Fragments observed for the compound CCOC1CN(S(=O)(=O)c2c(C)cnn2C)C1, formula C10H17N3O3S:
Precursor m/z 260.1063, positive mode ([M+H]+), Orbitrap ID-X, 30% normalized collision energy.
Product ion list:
44.050 ... 26
56.050 ... 15
72.081 ... 12
79.021 ... 8
95.060 ... 8
97.076 ... 9
111.055 ... 12
159.022 ... 100
188.049 ... 22
260.107 ... 48
